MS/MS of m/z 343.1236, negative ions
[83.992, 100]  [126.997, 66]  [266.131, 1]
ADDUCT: [M-H]-
NEUTRAL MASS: 344.1307
FORMULA: C17H20N4O2S
SMILES: CCC1Cc2ccccc2CN1C(=O)NCc1nc(C(N)=O)cs1
INSTRUMENT: Bruker timsTOF Pro 2
COLLISION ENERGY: 40 eV
CCS: 187.7
